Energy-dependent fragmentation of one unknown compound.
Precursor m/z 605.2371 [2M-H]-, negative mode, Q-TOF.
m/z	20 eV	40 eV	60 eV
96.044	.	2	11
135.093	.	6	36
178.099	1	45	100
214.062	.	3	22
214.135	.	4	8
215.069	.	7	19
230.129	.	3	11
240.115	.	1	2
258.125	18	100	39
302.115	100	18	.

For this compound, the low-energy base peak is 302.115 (C15H16N3O4-) and the high-energy base peak is 178.099 (C9H12N3O-).
Predicted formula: C15H17N3O4
Identified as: 5-({[2-methyl-4-(propan-2-yl)pyrimidin-5-yl]formamido}methyl)furan-2-carboxylic acid
2D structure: Cc1ncc(C(=O)NCc2ccc(C(=O)O)o2)c(C(C)C)n1
